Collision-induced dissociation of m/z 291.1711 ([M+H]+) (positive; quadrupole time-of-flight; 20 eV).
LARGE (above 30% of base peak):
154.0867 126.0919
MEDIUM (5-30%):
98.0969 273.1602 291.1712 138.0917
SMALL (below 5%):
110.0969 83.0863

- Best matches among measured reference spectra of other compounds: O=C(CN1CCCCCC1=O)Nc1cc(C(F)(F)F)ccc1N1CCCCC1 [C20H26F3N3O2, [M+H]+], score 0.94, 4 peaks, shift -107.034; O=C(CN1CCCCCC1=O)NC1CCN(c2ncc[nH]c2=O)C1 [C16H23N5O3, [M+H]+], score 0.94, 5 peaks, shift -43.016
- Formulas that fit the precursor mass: C16H22N2O3 (+2.7 ppm), C14H24F2N2S (+3.4 ppm), C11H23ClN6O (+5.6 ppm), C16H22F4 (-6.7 ppm), C9H19FN8O2 (+8.0 ppm); 15 CHNOPSFCl formulas within 10 ppm
- MolecularFormula: C16H22N2O3
- Annotated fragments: 273.1602 C16H21N2O2+; 154.0867 C8H12NO2+; 138.0917 C8H12NO+; 126.0919 C7H12NO+; 98.0969 C6H12N+
- Translate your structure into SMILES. COc1ccc(C)cc1NC(=O)C1(C)CCCCNC1=O
- What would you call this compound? N-(2-methoxy-5-methylphenyl)-3-methyl-2-oxoazepane-3-carboxamide
